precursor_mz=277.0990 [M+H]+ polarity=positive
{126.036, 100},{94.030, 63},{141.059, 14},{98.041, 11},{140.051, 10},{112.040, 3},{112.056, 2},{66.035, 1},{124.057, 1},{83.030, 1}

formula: C14H13FN2O3
smiles: COc1ccc(N(C)C(=O)c2ncccc2O)cc1F
instrument: Bruker timsTOF Pro 2
collision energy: 60 eV
ccs: 156.6
